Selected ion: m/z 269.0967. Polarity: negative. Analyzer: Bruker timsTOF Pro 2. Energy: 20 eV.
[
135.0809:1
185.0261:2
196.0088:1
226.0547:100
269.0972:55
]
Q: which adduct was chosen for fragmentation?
[M-H]-
Determine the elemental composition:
C12H18N2O3S
Precursor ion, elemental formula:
C12H17N2O3S-
Major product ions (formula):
226.0547 C10H12NO3S-
Name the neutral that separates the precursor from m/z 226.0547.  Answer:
C2H5N
Any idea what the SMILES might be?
CCOc1cccc(S(=O)(=O)NC2CC(N)C2)c1
